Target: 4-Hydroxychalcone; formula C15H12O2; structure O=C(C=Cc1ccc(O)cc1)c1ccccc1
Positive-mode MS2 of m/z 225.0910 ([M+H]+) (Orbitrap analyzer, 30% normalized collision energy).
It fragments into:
95.0490:4 103.0541:4 105.0333:68 119.0490:13 123.0439:2 131.0491:10 147.0440:100 179.0857:7 197.0961:5 207.0807:5 225.0912:35
